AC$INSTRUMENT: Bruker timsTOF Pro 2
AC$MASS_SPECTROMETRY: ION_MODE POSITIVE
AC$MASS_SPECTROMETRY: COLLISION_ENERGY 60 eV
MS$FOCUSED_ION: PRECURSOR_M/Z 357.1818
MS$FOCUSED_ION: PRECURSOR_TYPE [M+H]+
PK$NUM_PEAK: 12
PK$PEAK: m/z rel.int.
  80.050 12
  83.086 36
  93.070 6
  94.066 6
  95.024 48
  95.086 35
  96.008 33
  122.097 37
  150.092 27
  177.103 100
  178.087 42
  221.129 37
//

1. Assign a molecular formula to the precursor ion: C20H25N2O4+
2. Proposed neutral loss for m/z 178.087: C10H13NO2
3. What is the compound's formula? C20H24N2O4
4. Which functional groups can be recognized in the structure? amide; methoxy; benzene ring
5. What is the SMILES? COc1ccc2c(c1)OCCN(C(=O)c1coc(C3CCCCC3)n1)C2
6. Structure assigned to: 4-(2-cyclohexyl-1,3-oxazole-4-carbonyl)-8-methoxy-2,3,4,5-tetrahydro-1,4-benzoxazepine
